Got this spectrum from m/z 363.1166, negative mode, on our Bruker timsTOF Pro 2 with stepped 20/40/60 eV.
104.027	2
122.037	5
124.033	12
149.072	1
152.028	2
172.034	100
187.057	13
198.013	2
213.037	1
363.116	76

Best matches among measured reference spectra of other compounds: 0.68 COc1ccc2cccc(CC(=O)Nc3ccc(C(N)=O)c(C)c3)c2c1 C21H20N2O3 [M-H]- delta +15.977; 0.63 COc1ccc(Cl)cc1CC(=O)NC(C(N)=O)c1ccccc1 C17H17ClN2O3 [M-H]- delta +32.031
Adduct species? [M-H]-
Mass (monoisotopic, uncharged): 364.1235
What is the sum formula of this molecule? C18H18F2N2O4
What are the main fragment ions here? 187.057 C9H9F2O2-, 172.034 C8H6F2O2-, 124.033 C7H5FO-
Structure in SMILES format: C1COCc2cc(NC(=O)Cc3ccc(OC)c(OC(F)F)c3)cnc21
